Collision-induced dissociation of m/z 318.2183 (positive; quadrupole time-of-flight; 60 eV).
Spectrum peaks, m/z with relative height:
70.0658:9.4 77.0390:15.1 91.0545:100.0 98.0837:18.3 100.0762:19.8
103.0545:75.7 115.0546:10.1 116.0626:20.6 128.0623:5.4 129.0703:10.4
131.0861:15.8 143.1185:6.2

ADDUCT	[M+H]+
FORMULA	C18H27N3O2
FRAGMENTS	131.0861 C10H11+; 129.0703 C10H9+; 116.0626 C9H8+; 103.0545 C8H7+; 100.0762 C5H10NO+; 98.0837 C5H10N2+; 91.0545 C7H7+; 77.0390 C6H5+
DIAGNOSTIC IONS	77.0390 = phenyl
GROUPS	amide, alcohol, tertiary amine, benzene ring, piperazine
SMILES	N1(CC(=O)NC2(c3ccccc3)CCC2)CCN(CCO)CC1
